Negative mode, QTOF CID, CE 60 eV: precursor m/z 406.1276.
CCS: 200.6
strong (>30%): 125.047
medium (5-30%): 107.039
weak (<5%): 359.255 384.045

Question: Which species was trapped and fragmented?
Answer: [M+HCOO]-
Question: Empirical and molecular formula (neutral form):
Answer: C17H20ClN5O2
Question: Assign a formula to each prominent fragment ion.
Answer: 125.047 C4H5N4O-
Question: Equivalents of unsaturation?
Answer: 10
Question: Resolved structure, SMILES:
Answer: O=C(N)c1ncn(C2CCN(C(=O)c3ccc(C)cc3Cl)CC2)c1N
